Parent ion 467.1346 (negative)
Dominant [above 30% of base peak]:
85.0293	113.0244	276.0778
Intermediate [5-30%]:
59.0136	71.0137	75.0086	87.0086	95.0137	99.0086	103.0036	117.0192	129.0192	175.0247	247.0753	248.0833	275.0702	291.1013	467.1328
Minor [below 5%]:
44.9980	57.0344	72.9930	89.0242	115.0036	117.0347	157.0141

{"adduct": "[M-H]-", "formula": "C25H24O9", "precursor_ion": "C25H23O9-", "rdbe": "14", "class": "Terphenyls", "name": "Echoside B", "smiles": "COc1c(-c2ccccc2)cc(OC2OC(C(=O)O)C(O)C(O)C2O)c(-c2ccccc2)c1O", "main_genus": "Streptomyces", "instrument": "Orbitrap ID-X", "collision_energy": "merged NCE 20/30/60"}
